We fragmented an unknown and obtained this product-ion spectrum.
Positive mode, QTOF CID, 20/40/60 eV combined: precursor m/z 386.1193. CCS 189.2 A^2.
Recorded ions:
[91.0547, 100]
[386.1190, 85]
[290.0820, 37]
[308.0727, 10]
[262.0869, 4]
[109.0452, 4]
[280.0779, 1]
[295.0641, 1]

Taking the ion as [M+H]+, the neutral mass is 386.1193 - 1.0073 = 385.1120 Da.
129 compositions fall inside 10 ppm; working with C24H16FNO3 (+1.6 ppm; RDBE 17).
Assign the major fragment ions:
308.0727 C18H11FNO3+, loss of benzene (C6H6)
290.0820 C18H12NO3+, loss of C6H5F
109.0452 C7H6F+, loss of C17H11NO3; fluorobenzyl
91.0547 C7H7+, loss of C17H10FNO3; benzyl/tropylium
Parts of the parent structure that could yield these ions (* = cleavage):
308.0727 *CN1C(=O)c2oc3ccccc3c(=O)c2C1c1ccc(F)cc1
290.0820 *C1c2c(oc3ccccc3c2=O)C(=O)N1Cc1ccccc1
109.0452 *C(*)c1ccc(F)cc1
91.0547 *Cc1ccccc1
These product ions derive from O=C1c2oc3ccccc3c(=O)c2C(c2ccc(F)cc2)N1Cc1ccccc1, molecular formula C24H16FNO3.
